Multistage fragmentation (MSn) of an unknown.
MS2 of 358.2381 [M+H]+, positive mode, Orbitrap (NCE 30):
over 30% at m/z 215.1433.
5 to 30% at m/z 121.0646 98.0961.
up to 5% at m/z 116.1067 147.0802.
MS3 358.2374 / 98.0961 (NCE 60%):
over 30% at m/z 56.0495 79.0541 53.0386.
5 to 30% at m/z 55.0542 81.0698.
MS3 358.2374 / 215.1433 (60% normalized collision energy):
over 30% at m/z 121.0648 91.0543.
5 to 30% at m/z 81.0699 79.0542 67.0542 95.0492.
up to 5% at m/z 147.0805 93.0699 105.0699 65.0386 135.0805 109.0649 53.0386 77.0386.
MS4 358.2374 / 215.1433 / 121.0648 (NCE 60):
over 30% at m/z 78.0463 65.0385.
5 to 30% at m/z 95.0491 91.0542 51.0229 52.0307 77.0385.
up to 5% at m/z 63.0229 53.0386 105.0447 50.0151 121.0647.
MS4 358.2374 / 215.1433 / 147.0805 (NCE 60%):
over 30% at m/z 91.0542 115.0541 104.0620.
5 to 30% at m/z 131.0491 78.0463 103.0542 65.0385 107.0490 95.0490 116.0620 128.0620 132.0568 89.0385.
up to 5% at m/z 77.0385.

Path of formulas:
C22H32NO3+, minus C16H20O3 gives C6H12N+
C22H32NO3+, minus C7H13NO2 gives C15H19O+, minus C7H10 gives C8H9O+
C22H32NO3+, minus C7H13NO2 gives C15H19O+, minus C5H8 gives C10H11O+
Question: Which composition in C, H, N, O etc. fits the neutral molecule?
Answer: C22H31NO3
Question: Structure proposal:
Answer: COc1cccc(CC2(C(=O)NC3CCCCC3O)CC3CCC2C3)c1
